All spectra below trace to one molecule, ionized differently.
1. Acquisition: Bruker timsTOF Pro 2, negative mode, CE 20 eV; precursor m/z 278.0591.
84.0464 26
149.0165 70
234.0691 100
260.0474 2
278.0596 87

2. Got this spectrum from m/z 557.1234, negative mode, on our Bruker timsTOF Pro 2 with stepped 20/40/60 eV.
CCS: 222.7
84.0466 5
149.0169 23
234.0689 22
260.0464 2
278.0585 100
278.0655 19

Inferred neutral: 279.0664 from 278.0591 as [M-H]-, 279.0653 from 557.1234 as [2M-H]-
- Molecular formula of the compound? C14H14ClNO3
- Assign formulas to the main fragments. from the [2M-H]- precursor, 278.0585 C14H13ClNO3-; 234.0689 C13H13ClNO-; 149.0169 C9H6Cl-; 84.0466 C4H6NO-
- Which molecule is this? 2-[(4-chloro-2,3-dihydro-1H-inden-1-yl)carbamoyl]cyclopropane-1-carboxylic acid
- Report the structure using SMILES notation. O=C(O)C1CC1C(=O)NC1CCc2c(Cl)cccc21
